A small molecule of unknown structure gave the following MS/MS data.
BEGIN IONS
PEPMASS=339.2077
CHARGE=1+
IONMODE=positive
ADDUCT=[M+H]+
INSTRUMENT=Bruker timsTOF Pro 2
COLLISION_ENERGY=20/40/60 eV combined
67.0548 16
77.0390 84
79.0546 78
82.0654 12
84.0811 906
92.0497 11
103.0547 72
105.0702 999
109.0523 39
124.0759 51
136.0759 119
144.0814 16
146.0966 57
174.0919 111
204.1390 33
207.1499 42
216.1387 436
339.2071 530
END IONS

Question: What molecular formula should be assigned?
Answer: C21H26N2O2
Question: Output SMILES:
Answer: O=C(C(C)c1ccccc1)N1CCC(Nc2ccccc2OC)CC1
